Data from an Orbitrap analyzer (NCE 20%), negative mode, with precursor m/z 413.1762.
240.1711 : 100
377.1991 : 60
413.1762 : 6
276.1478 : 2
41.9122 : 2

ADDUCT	[M+Cl]-
CANDIDATE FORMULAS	C19H27FN4O3 (+0.2 ppm), C20H31N2O3P (-1.1 ppm), C19H35FO2S2 (+1.4 ppm), C12H27FN10OS (-1.6 ppm), C18H31FO7 (+3.7 ppm); 27 CHNOPSFCl formulas within 5 ppm
FORMULA	C19H27FN4O3
FRAGMENTS	377.1991 C19H26FN4O3-, 240.1711 C12H22N3O2-
SMILES	N(CCNC(=O)C(C)C)C(=O)C1CCCN(C(=O)Nc2ccccc2F)C1
